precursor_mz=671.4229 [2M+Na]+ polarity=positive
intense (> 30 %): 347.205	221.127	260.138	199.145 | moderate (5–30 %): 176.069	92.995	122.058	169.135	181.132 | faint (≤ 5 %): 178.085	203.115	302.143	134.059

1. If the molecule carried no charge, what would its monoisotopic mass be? 324.2161
2. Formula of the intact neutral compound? C16H28N4O3
3. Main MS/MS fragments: 347.205 C16H28N4NaO3+, 260.138 C12H19N3NaO2+, 221.127 C10H18N2NaO2+, 199.145 C10H19N2O2+, 176.069 C8H11NNaO2+
4. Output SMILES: N(C)(C)C(=O)CC1(O)CCCN(Cc2nc(CC(C)C)no2)C1
5. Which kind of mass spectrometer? Bruker timsTOF Pro 2
6. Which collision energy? 60 eV
7. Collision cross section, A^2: 252.8
